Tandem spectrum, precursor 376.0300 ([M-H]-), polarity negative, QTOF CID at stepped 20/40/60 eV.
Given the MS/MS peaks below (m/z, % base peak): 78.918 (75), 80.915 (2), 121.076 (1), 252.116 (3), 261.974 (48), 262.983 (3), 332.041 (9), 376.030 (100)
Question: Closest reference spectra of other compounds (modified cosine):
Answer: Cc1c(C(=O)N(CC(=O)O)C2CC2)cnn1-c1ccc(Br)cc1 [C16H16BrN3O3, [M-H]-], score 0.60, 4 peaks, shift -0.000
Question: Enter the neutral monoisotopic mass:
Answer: 377.0375
Question: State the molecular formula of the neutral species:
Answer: C16H16BrN3O3
Question: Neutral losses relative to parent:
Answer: CO2 (carbon dioxide) to 332.041
Question: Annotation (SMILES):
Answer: Cc1cc(C(=O)N2CCCC2C(=O)O)nn1-c1ccc(Br)cc1
